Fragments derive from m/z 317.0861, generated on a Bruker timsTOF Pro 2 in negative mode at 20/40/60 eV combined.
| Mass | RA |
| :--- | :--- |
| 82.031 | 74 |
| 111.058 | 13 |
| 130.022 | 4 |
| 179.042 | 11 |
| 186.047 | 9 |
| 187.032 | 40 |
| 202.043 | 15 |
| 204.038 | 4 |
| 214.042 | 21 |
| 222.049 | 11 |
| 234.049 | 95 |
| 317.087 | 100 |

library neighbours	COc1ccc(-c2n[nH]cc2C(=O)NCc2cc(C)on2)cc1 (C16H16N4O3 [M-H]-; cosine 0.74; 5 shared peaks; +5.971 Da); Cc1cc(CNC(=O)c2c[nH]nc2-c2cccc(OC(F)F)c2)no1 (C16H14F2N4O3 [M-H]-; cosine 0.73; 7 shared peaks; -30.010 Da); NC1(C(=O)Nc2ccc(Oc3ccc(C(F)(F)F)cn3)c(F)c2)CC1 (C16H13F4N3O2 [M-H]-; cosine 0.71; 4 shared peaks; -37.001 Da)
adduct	[M-H]-
neutral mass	318.0928
formula	C15H12F2N4O2
fragments	234.049 C11H6F2N3O-, 222.049 C10H6F2N3O-, 214.042 C11H5FN3O-, 204.038 C10H4F2N3-, 187.032 C10H4FN2O-, 186.047 C10H5FN3-, 179.042 C9H5F2N2-
rdbe	11
smiles	Cc1cc(CNC(=O)c2c[nH]nc2-c2c(F)cccc2F)no1
